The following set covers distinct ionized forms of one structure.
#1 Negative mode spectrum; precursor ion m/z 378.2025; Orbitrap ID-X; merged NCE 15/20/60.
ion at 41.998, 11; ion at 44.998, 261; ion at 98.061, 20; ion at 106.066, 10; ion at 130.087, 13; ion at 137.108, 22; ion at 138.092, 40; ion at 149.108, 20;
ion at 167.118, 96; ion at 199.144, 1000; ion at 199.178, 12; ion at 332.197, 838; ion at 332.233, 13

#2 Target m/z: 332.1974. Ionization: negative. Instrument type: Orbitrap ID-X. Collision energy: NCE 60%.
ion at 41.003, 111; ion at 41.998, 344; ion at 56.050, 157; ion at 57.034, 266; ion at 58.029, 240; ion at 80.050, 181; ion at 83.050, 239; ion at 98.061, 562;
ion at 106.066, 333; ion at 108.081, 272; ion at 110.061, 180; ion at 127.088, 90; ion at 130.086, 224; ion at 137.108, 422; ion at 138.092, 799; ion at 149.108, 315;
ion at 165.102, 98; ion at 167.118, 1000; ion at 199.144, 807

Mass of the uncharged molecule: 333.2043 from 378.2025 as [M+HCOO]-; 333.2047 from 332.1974 as [M-H]-.
formula: C18H27N3O3
fragments: from the [M+HCOO]- precursor, 332.197 C18H26N3O3-, 199.144 C10H19N2O2-, 167.118 C9H15N2O-, 138.092 C8H12NO-
smiles: c1ccc(C)cc1NC(=O)N1CCCC(C(=O)NC(C)COC)C1
